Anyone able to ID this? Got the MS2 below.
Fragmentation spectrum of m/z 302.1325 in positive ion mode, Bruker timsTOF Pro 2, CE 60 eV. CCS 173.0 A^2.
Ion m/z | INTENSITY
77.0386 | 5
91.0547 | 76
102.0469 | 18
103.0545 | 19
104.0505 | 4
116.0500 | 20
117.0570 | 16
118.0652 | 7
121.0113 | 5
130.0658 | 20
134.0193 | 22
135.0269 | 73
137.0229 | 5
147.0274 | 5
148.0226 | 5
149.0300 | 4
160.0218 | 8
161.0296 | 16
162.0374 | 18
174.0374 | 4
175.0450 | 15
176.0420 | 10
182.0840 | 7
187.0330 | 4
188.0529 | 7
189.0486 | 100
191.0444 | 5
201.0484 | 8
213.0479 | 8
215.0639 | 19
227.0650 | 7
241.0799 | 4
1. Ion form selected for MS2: [M+H]+
2. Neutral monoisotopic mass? 301.1249
3. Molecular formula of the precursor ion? C16H20N3OS+
4. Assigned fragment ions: 215.0639 C12H11N2S+, 189.0486 C10H9N2S+, 162.0374 C9H8NS+
5. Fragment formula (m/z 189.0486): C10H9N2S+
6. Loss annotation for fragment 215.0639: C4H9NO
7. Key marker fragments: 77.0386 = phenyl
8. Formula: C16H19N3OS
9. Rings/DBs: 9
10. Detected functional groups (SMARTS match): amide, aniline nitrogen, benzene ring, piperidine, thiazole
11. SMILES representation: CNC(=O)C1CCN(c2ncc(-c3ccccc3)s2)CC1
12. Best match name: N-methyl-1-(5-phenyl-1,3-thiazol-2-yl)piperidine-4-carboxamide
